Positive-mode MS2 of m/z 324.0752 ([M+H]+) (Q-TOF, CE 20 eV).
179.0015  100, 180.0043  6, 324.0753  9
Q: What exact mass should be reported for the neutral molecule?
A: 323.0673
Q: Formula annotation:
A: C14H14ClN3O4
Q: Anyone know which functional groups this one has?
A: carboxylic acid, amide, pyridine, morpholine, pyrazole, aryl chloride
Q: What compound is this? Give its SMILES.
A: CC1CN(C(=O)c2cnn3cccc(Cl)c23)CC(C(=O)O)O1
Q: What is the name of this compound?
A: rac-(2R,6R)-4-{4-chloropyrazolo[1,5-a]pyridine-3-carbonyl}-6-methylmorpholine-2-carboxylic acid
